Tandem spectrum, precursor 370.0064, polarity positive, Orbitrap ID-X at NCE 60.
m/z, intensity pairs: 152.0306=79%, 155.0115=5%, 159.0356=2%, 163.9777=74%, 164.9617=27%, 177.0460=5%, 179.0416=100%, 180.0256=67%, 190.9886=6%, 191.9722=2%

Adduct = [M+H]+
Formula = C14H7Cl2F2N5O
Smiles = c1(Cl)c(Cl)cnn(-c2cc(Nc3c(F)cccc3F)ncn2)c1=O
